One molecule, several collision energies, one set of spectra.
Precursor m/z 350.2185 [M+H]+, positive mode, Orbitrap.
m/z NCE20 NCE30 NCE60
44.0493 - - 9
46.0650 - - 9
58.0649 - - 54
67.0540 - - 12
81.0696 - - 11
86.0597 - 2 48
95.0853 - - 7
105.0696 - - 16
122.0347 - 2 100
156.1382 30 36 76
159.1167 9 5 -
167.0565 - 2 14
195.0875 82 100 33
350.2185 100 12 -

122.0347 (C5H4N3O+) becomes the base peak at high energy, while 350.2185 (C17H28N5O3+) holds that role at low energy.
{"fragments": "195.0875 C8H11N4O2+; 167.0565 C6H7N4O2+; 156.1382 C9H18NO+; 122.0347 C5H4N3O+; 105.0696 C8H9+; 86.0597 C4H8NO+; 81.0696 C6H9+; 67.0540 C5H7+", "formula": "C17H27N5O3", "smiles": "C1COCCC12CCN(C(=O)Nc1ccn(CC(=O)N(C)C)n1)CC2"}
